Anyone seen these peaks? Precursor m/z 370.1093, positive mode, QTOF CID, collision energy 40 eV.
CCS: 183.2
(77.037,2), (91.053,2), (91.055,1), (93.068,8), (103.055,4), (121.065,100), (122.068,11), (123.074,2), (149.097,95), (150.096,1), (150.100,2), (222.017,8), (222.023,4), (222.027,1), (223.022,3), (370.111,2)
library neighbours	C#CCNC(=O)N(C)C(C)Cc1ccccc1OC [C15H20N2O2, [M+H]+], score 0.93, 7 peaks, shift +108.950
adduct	[M+Na]+
neutral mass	347.1191
formula	C18H21NO4S
fragments	149.097 C10H13O+, 121.065 C8H9O+, 103.055 C8H7+
groups	amide; sulfone; benzene ring
smiles	CCOc1ccc(C(C)NC(=O)c2ccccc2S(C)(=O)=O)cc1
